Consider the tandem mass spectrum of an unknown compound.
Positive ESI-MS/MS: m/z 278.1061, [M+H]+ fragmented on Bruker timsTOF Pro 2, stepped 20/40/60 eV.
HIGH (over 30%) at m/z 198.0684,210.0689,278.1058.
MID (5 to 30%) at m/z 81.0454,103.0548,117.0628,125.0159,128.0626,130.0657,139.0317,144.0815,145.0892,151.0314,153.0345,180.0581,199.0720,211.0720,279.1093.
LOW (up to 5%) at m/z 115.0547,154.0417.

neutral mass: 277.0982
precursor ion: C14H17ClN3O+
fragments: 210.0689 C11H13ClNO+, 198.0684 C10H13ClNO+, 180.0581 C10H11ClN+, 130.0657 C9H8N+, 125.0159 C7H6Cl+
formula: C14H16ClN3O
rdbe: 8
smiles: Clc1ccc(C2CN(Cc3ncc[nH]3)CCO2)cc1
